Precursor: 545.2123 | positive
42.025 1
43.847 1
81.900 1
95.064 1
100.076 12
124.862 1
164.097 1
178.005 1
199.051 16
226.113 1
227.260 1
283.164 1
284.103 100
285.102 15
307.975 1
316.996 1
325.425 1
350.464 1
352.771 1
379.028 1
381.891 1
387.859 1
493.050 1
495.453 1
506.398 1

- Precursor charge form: [2M+Na]+
- What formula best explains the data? C13H15N3O3
- What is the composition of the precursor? C26H30N6NaO6+
- Give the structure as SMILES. CC(CC(=O)O)NC(=O)c1nn(C)c2ccccc12
- Which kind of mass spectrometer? Bruker timsTOF Pro 2
- Which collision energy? 60 eV
- Collision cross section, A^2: 221.9
